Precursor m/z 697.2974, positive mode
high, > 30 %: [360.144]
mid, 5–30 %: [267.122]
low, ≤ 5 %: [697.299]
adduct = [2M+Na]+
formula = C18H19N5O2
fragments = 360.144 C18H19N5NaO2+; 267.122 C13H16N4NaO+
groups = amide; methoxy; pyridine; pyrrolidine; imidazole
smiles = COC1CC(c2nc(-c3cccnc3)c[nH]2)N(C(=O)c2ccc[nH]2)C1
name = 3-{2-[(2S,4R)-4-methoxy-1-(1H-pyrrole-2-carbonyl)pyrrolidin-2-yl]-1H-imidazol-4-yl}pyridine
instrument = Bruker timsTOF Pro 2
collision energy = 20/40/60 eV combined
ccs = 251.8
